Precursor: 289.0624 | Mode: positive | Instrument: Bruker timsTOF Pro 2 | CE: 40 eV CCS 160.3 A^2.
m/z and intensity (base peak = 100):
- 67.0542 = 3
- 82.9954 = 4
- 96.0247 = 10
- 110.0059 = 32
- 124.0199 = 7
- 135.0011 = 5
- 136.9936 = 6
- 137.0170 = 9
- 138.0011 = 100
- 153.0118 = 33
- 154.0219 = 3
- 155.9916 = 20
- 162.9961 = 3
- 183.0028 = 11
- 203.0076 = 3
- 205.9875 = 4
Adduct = [M+H]+
Formula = C12H11F3N2OS
Name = N-(cyclopent-3-en-1-yl)-2-[(trifluoromethyl)sulfanyl]pyridine-3-carboxamide
Smiles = O=C(NC1CC=CC1)c1cccnc1SC(F)(F)F
